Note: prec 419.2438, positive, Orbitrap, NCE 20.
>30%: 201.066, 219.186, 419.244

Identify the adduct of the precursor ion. [M+H]+. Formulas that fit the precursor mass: C25H30N4O2 (-0.8 ppm), C18H30N10S (-2.5 ppm), C21H39Cl2F3 (-3.7 ppm), C18H35N4O5P (+4.8 ppm); 40 CHNOPSFCl formulas within 5 ppm. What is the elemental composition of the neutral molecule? C25H30N4O2. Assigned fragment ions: 219.186 C14H23N2+, 201.066 C11H9N2O2+. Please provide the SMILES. O=C(CCc1nc2ccccc2c(=O)[nH]1)N1CCCN(CCCc2ccccc2)CC1.
